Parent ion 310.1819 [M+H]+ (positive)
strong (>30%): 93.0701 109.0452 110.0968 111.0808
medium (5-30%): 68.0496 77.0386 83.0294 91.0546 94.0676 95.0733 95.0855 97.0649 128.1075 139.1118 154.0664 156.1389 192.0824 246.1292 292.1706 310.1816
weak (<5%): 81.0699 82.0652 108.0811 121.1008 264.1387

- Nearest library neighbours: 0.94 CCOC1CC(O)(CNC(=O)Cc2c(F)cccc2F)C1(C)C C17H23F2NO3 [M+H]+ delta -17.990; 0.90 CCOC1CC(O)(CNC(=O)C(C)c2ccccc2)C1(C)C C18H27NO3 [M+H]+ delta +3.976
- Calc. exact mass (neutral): 309.1740
- So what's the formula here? C17H24FNO3
- What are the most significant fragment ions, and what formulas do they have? 110.0968 C7H12N+; 109.0452 C7H6F+; 93.0701 C7H9+
- What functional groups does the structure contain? amide; alcohol; benzene ring; aryl fluoride
- What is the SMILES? CCOC1CC(O)(CNC(=O)Cc2cccc(F)c2)C1(C)C
- Instrument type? Bruker timsTOF Pro 2
- Energy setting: stepped 20/40/60 eV
- Collision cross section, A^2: 172.9
